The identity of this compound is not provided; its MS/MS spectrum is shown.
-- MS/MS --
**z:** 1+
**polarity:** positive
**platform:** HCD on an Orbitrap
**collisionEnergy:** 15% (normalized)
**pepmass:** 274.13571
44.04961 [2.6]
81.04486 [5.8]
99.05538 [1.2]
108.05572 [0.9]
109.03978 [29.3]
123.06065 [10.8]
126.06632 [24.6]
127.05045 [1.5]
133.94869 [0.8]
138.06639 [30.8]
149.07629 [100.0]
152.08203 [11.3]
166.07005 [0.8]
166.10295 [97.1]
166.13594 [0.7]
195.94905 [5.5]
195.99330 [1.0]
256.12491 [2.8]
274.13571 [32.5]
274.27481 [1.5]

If [M+H]+ is correct, the neutral compound is 274.13571 - 1.0073 = 273.1284 Da.
Taking C15H16FN3O from the 7 candidates at 5 ppm (+2.5 ppm error, RDBE 9).
So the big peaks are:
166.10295 C10H13FN+, loss of C5H4N2O
149.07629 C10H10F+, loss of C5H7N3O
138.06639 C6H8N3O+, loss of C9H9F
126.06632 C5H8N3O+, loss of C10H9F
109.03978 C5H5N2O+, loss of C10H12FN
Bond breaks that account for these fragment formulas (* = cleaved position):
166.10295 *NC1CC1(C)c1ccc(F)cc1
149.07629 *C1CC1(C)c1ccc(F)cc1
138.06639 *C(*)NC(=O)Cc1ccn[nH]1
126.06632 *NC(=O)Cc1ccn[nH]1
Formula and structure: C15H16FN3O; CC1(c2ccc(F)cc2)CC1NC(=O)Cc1ccn[nH]1
